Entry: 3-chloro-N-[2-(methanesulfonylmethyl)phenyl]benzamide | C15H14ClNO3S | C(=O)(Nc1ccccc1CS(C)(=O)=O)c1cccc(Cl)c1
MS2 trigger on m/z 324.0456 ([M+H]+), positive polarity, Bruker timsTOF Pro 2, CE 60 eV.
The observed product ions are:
major [> 30 %]: 111.0001
moderate [5–30 %]: 138.9952	132.0448	106.0653	75.0231
minor [≤ 5 %]: 77.0385
Collision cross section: 170.1
